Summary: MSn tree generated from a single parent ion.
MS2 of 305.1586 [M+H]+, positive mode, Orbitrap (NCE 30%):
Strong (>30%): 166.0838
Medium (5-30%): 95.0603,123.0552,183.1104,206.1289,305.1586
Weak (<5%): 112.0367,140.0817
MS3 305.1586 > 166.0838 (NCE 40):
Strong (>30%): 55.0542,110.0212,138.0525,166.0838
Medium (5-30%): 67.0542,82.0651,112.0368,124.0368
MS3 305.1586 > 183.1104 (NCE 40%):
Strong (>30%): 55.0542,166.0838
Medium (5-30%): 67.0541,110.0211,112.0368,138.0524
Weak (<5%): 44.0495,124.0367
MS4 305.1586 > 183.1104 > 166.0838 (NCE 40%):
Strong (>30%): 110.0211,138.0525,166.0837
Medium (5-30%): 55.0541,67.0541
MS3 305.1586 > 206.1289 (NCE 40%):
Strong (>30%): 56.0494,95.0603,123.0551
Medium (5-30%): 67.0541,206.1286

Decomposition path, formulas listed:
C13H20F3N4O+ -(C6H9N3O)-> C7H11F3N+
C13H20F3N4O+ -(C6H6N2O)-> C7H14F3N2+ -(H3N)-> C7H11F3N+
C13H20F3N4O+ -(C2H4F3N)-> C11H16N3O+
FORMULA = C13H19F3N4O
SMILES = N(C(=O)Cc1cnn(C)c1)C1CCN(CC(F)(F)F)CC1
